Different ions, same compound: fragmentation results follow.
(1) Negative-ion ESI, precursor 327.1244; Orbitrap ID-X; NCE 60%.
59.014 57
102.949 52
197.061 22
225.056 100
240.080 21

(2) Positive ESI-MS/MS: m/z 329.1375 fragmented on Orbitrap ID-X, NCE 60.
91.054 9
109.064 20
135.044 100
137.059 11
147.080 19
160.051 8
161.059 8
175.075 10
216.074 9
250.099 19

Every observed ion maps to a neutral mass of 328.1317 from 327.1244 as [M-H]-; 328.1302 from 329.1375 as [M+H]+.
Question: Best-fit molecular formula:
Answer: C19H20O5
Question: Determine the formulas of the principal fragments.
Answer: from the [M-H]- precursor, 240.080 C15H12O3-; 59.014 C2H3O2-
Question: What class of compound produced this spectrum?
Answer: Stilbenes
Question: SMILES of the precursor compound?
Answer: C(CC(=O)O)C(C(=O)c1ccc(OC)cc1)c1ccc(OC)cc1
